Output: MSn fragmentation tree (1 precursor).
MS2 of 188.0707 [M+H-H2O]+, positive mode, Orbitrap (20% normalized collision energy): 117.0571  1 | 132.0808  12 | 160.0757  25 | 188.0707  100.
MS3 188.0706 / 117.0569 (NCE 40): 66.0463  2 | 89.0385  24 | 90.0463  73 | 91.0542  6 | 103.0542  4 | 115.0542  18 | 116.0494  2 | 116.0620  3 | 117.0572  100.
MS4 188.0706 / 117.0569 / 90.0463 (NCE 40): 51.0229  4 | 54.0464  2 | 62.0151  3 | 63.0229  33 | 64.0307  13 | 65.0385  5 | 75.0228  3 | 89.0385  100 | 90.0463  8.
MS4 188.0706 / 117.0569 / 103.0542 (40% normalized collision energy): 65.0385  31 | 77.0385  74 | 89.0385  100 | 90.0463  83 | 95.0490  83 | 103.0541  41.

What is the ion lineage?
C11H10NO2+, minus C3H3O2 gives C8H7N+, minus CHN gives C7H6+
C11H10NO2+, minus C3H3O2 gives C8H7N+, minus N gives C8H7+
Molecular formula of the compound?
C11H11NO3
Structure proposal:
O=C(O)Cn1cc(CO)c2ccccc21
